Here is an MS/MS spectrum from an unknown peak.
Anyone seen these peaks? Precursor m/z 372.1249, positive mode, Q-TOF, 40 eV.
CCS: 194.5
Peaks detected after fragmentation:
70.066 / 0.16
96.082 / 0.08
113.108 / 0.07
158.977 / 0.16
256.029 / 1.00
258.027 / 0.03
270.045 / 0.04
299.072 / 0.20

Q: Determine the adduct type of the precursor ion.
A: [M+H]+
Q: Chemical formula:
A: C17H23Cl2N3O2
Q: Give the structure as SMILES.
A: CN(C)C(=O)CN1CCC(NC(=O)Cc2ccc(Cl)c(Cl)c2)CC1
